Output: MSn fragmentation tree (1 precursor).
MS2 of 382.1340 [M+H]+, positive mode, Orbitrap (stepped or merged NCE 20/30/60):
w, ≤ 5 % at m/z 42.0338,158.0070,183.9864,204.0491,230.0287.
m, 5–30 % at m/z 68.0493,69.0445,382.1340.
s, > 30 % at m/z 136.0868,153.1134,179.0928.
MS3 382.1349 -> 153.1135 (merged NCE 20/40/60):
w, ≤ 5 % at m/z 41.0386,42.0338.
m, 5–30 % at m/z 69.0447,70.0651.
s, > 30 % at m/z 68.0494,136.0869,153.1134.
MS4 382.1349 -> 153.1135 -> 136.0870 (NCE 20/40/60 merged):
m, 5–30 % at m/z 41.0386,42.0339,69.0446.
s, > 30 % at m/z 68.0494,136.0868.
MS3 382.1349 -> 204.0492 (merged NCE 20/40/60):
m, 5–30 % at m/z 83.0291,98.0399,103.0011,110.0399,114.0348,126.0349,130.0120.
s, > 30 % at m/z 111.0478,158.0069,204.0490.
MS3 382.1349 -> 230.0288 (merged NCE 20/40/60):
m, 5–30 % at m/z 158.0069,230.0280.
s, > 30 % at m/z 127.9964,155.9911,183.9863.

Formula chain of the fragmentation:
C16H21FN5O3S+ -(C9H8FNO3S)-> C7H13N4+ -(H3N)-> C7H10N3+
C16H21FN5O3S+ -(C8H10N4O)-> C8H11FNO2S+
C16H21FN5O3S+ -(C7H12N4)-> C9H9FNO3S+
Formula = C16H20FN5O3S
Smiles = CCS(=O)(=O)c1cc(F)ccc1NC(=O)NC1CCCn2nc(C)nc21
